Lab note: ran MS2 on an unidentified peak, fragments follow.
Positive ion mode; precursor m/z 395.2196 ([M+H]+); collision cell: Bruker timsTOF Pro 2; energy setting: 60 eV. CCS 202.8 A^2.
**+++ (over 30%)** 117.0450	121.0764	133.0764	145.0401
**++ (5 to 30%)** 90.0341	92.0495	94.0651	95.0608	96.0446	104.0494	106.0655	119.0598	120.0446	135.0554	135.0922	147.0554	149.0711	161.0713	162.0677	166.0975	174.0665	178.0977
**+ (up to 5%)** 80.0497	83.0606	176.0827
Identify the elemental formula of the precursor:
C21H27N6O2+
Assigned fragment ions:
145.0401 C8H5N2O+, 121.0764 C7H9N2+, 117.0450 C7H5N2+
Identify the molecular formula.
C21H26N6O2
Resolved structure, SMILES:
Cn1cc(C2C(CNC(=O)c3ccn4cncc4c3)CC(=O)N2C(C)(C)C)cn1
